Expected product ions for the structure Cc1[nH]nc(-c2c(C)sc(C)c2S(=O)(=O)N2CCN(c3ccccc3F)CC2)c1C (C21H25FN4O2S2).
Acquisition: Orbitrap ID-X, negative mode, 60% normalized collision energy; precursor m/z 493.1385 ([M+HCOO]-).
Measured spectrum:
s (> 30 %): 205.079,44.998. m (5–30 %): 110.040,219.059,179.098,212.118,203.064,310.068,219.095,280.940. w (≤ 5 %): 204.073,269.042.
